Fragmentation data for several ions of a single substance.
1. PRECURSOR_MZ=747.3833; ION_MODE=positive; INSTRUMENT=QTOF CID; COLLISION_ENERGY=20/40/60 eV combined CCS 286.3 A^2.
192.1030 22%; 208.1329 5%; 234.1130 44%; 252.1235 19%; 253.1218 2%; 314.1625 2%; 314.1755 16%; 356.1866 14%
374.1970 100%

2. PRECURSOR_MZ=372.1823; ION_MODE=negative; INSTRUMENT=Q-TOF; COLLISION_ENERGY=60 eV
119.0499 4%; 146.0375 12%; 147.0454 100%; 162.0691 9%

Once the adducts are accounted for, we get 373.1880 from 747.3833 as [2M+H]+; 373.1896 from 372.1823 as [M-H]-.
What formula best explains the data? C21H27NO5. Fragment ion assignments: from the [M-H]- precursor, 162.0691 C10H10O2-, 147.0454 C9H7O2-, 146.0375 C9H6O2-, 119.0499 C8H7O-. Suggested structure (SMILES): O(C)c1cc2c(cc1OC)C(CC(=O)O)N(C(=O)CC1C=CCCC1)CC2.
